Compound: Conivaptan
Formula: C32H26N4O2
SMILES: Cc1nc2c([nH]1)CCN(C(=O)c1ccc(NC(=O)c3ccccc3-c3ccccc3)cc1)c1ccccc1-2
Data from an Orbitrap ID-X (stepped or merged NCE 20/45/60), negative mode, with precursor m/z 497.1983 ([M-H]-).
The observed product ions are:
# BIG PEAKS
198.1032 [C12H12N3-], 343.1187 [C20H15N4O2-], 497.1965 [C32H25N4O2-]
# MID-SIZE PEAKS
182.0720 [C11H8N3-], 196.0873 [C12H10N3-], 224.0825 [C13H10N3O-]
# SMALL PEAKS
171.0926 [C11H11N2-], 181.0773 [C12H9N2-], 271.0998, 317.1400 [C19H17N4O-]
